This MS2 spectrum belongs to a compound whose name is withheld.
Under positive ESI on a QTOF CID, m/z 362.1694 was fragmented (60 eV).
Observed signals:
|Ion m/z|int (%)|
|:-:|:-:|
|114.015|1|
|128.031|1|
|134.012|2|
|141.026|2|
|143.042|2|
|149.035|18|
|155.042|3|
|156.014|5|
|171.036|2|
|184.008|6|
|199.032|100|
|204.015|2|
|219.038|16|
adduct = [M+H]+
formula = C16H22F3N3O3
smiles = COc1cc(C(F)(F)F)ncc1NC(=O)N1CCOCC1CC(C)C
